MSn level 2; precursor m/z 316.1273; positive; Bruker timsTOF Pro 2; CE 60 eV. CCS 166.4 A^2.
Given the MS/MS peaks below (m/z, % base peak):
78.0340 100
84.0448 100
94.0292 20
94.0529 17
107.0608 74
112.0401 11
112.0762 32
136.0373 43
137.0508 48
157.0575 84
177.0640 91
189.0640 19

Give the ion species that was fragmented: [M+H]+. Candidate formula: C14H16F3N3O2. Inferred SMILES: FC(F)(F)CN(C(=O)C1CC(=O)N(CC)C1)c1ccccn1. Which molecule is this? 1-ethyl-5-oxo-N-(pyridin-2-yl)-N-(2,2,2-trifluoroethyl)pyrrolidine-3-carboxamide.
